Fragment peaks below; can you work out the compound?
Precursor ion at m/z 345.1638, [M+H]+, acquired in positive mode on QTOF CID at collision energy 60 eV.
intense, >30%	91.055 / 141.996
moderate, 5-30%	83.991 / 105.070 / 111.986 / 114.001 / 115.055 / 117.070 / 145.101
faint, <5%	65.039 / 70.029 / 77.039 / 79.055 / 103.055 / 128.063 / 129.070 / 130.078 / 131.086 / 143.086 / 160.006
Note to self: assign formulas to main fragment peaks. 141.996 C5H4NO2S+; 117.070 C9H9+; 115.055 C9H7+; 114.001 C4H4NOS+; 111.986 C4H2NOS+; 105.070 C8H9+; 91.055 C7H7+; 83.991 C3H2NS+. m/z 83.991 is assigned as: C3H2NS+. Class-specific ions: 91.055 = benzyl/tropylium. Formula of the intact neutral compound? C19H24N2O2S. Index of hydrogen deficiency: 9. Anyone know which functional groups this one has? amide; alcohol; benzene ring; pyrrolidine; thiazole. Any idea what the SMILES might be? CCC1(CCc2ccccc2)CCCN1C(=O)c1csc(CO)n1.
